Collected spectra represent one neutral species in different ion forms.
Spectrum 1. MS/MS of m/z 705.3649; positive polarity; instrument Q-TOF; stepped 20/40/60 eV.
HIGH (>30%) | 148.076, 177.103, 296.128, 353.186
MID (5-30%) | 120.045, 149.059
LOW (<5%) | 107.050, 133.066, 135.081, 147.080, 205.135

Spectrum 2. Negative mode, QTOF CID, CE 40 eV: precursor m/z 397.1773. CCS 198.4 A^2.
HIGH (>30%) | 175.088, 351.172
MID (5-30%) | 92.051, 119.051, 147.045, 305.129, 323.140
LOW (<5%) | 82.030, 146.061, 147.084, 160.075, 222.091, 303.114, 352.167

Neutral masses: 352.1788 from 705.3649 as [2M+H]+, 352.1791 from 397.1773 as [M+HCOO]-.
Q: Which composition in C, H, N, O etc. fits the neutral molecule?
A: C21H24N2O3
Q: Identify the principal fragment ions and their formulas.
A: from the [M+HCOO]- precursor, 351.172 C21H23N2O3-, 323.140 C19H19N2O3-, 305.129 C19H17N2O2-, 175.088 C10H11N2O-, 147.045 C9H7O2-
Q: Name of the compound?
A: N-cyclopropyl-3-[3-(2-ethoxyphenyl)propanamido]benzamide
Q: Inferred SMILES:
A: CCOc1ccccc1CCC(=O)Nc1cccc(C(=O)NC2CC2)c1
